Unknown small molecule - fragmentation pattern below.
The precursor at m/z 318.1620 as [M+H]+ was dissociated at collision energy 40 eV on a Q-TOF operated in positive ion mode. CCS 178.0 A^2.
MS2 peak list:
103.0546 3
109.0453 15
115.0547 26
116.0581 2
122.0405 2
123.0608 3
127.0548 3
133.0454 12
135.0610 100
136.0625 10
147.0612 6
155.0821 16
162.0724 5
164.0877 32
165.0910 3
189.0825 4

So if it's [M+H]+, the molecule itself is 318.1620 - 1.0073 = 317.1547 Da.
Within 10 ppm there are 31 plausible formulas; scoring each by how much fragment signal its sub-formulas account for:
C10H20FN9S +0.3 ppm, 89%
C17H20FN3O2 +2.4 ppm, 95%
C10H17F2N9O +7.3 ppm, 90%
C12H18F3N7 -9.0 ppm, 89%
Fragments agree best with C17H20FN3O2, which has 9 rings plus double bonds and a +2.4 ppm error.
Explaining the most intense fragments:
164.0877 C10H11FN+, loss of C7H10N2O2
155.0821 C7H11N2O2+, loss of C10H10FN
135.0610 C9H8F+, loss of C8H13N3O2
115.0547 C9H7+, loss of C8H14FN3O2
109.0453 C7H6F+, loss of C10H15N3O2; fluorobenzyl
Structure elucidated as Fc1ccccc1C1(NCc2nnc(C3CCCOC3)o2)CC1; its formula is C17H20FN3O2.
